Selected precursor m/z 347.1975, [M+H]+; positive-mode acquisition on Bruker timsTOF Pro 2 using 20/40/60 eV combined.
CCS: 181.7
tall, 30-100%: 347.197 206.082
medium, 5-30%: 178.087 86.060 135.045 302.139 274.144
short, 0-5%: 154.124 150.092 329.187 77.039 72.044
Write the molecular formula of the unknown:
C19H26N2O4
What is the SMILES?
CN(C)C(=O)COc1ccccc1C(=O)N1CCCC2(CCOC2)C1
Q: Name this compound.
N,N-dimethyl-2-(2-{2-oxa-7-azaspiro[4.5]decane-7-carbonyl}phenoxy)acetamide
